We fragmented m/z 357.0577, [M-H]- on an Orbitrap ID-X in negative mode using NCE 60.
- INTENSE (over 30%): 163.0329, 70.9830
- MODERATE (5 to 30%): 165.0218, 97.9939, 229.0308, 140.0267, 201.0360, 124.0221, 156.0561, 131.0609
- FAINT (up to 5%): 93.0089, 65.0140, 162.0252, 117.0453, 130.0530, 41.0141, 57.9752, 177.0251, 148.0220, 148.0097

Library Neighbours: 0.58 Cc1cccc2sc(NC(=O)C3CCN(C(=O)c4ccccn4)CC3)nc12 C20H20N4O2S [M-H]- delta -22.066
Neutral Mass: 358.0655
Candidate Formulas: C17H15ClN4OS (-1.5 ppm), C13H16FN4O3PS (-4.2 ppm), C8H14ClF2N8O2P (+4.4 ppm); 72 CHNOPSFCl formulas within 5 ppm
Formula: C17H15ClN4OS
Smiles: Cc1ccnc(Nc2ncc(C(=O)Nc3c(C)cccc3Cl)s2)c1
